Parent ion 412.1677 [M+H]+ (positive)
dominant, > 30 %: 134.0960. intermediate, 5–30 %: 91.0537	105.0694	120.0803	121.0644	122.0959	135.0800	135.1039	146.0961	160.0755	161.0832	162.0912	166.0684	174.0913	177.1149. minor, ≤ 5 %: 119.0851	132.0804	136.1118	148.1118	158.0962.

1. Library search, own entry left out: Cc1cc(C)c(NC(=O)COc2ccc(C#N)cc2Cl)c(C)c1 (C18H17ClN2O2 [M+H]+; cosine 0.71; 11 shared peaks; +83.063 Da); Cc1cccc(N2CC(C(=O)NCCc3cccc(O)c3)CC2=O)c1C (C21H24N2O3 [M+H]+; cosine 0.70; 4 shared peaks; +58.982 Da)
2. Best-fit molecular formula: C22H25N3O3S
3. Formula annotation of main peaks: 174.0913 C11H12NO+; 166.0684 C9H12NS+; 146.0961 C10H12N+; 135.1039 C9H13N+; 135.0800 C9H11O+; 134.0960 C9H12N+; 122.0959 C8H12N+; 121.0644 C8H9O+
4. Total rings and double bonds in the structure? 12
5. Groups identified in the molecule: amide, thioether, benzene ring
6. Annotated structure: Cc1cc(C)c(NC(=O)CSc2nnc(COc3c(C)cccc3C)o2)c(C)c1
7. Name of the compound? 2-({5-[(2,6-dimethylphenoxy)methyl]-1,3,4-oxadiazol-2-yl}sulfanyl)-N-(2,4,6-trimethylphenyl)acetamide
8. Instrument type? Orbitrap ID-X
9. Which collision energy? NCE 60
